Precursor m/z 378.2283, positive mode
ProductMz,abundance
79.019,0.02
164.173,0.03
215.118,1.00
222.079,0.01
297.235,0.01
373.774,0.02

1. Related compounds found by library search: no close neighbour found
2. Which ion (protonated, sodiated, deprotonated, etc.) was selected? [M+H]+
3. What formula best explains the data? C22H27N5O
4. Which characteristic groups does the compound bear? amide; tertiary amine; benzene ring; pyridine; indole; piperazine
5. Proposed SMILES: CN(C)CCn1cc(C(=O)N2CCN(c3ccccn3)CC2)c2ccccc21
6. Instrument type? Bruker timsTOF Pro 2
7. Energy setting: 20 eV
8. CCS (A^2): 202.6
